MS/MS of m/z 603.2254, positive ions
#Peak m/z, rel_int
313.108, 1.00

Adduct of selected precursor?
[2M+Na]+
Neutral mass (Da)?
290.1179
Based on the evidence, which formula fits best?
C14H15FN4O2
Give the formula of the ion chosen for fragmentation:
C28H30F2N8NaO4+
Annotate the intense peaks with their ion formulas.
313.108 C14H15FN4NaO2+
Instrument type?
Bruker timsTOF Pro 2
CE:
40 eV
CCS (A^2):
248.0
